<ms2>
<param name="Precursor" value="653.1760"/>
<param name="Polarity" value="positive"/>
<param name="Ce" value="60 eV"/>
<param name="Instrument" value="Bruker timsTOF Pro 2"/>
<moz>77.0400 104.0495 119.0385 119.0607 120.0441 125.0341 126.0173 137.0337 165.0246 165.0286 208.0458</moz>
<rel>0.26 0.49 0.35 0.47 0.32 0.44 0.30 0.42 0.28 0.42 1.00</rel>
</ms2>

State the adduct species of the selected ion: [2M+H]+. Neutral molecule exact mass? 326.0851. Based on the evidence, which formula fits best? C11H9F3N8O. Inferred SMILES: c1ccc(-n2nnn(Cc3nnnn3CC(F)(F)F)c2=O)cc1.
